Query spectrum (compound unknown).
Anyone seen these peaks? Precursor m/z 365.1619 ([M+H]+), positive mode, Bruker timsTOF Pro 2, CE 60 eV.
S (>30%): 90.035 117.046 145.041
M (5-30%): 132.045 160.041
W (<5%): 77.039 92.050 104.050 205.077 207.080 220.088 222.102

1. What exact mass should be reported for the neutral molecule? 364.1535
2. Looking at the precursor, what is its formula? C20H21N4O3+
3. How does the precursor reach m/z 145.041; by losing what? C12H16N2O2
4. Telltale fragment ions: 77.039 = phenyl
5. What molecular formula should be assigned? C20H20N4O3
6. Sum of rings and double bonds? 13
7. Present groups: amide, benzene ring, pyridine, morpholine, imidazole
8. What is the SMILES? Cc1ccc(NC(=O)c2ncc3ccccn23)cc1C(=O)N1CCOCC1
